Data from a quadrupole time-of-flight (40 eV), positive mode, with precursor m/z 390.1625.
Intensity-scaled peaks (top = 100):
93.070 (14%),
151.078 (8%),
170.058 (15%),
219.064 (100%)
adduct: [M+H]+
formula: C20H21F2N3O3
groups: lactam; urea; benzene ring; piperazine; aryl fluoride
smiles: CCN1CCN(C(=O)NCc2ccc(Oc3ccccc3F)c(F)c2)CC1=O
